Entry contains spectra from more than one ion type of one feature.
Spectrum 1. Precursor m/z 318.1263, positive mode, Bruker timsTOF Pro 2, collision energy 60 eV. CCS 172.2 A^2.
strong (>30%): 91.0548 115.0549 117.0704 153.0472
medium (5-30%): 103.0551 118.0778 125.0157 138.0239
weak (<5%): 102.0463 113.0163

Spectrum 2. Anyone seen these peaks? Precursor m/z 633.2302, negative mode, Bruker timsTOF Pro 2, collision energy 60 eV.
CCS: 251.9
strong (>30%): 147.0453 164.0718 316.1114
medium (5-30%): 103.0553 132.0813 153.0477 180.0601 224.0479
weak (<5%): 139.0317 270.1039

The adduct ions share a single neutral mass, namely 317.1190 from 318.1263 as [M+H]+; 317.1187 from 633.2302 as [2M-H]-.
Formula: C18H20ClNO2
Fragments: from the [2M-H]- precursor, 316.1114 C18H19ClNO2-, 224.0479 C11H11ClNO2-, 164.0718 C9H10NO2-, 153.0477 C9H10Cl-, 147.0453 C9H7O2-
Smiles: Cc1cc(Cl)cc(C)c1CNC(Cc1ccccc1)C(=O)O
Name: (2R)-2-{[(4-chloro-2,6-dimethylphenyl)methyl]amino}-3-phenylpropanoic acid
